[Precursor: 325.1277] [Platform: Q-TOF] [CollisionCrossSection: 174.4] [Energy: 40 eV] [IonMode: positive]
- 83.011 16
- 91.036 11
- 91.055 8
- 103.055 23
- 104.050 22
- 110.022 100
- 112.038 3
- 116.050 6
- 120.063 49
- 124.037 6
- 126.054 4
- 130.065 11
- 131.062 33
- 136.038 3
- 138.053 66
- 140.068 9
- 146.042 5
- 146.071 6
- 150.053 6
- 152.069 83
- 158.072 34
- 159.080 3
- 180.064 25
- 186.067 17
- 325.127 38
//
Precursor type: [M+H]+
Identify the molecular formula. C15H15F3N4O
Contained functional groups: amide, benzene ring, trifluoromethyl
Write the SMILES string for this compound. O=C(Cn1cc(-c2ccccc2)nn1)N(CC(F)(F)F)C1CC1
